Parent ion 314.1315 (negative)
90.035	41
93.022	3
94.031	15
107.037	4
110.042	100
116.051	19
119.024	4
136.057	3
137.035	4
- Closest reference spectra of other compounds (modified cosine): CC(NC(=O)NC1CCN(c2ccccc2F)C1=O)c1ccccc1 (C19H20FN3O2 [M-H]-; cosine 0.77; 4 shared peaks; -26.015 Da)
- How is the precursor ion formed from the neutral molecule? [M-H]-
- Formula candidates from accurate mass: C8H20F2N7O2P (+1.1 ppm), C17H18FN3O2 (+1.5 ppm), C16H23ClFNO2 (-4.3 ppm); 33 CHNOPSFCl formulas within 10 ppm
- Provide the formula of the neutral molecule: C17H18FN3O2
- Sum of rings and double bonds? 10
- Which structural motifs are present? amide, aniline nitrogen, benzene ring, pyridine, piperidine, aryl fluoride
- Report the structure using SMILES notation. O=C(c1cccnc1O)N1CCC(Nc2ccccc2F)CC1
- MS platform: Bruker timsTOF Pro 2
- Energy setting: 60 eV
- CCS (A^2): 174.7
